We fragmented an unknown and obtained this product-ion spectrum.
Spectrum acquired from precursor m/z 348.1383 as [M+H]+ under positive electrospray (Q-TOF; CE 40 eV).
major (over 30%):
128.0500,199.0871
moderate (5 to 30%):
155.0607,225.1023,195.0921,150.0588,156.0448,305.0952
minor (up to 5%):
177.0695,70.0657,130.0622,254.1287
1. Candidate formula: C17H21N3O3S
2. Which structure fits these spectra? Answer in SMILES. c1cnc(C(=O)N2CCN(CCS(C)(=O)=O)CC2)c2ccccc12
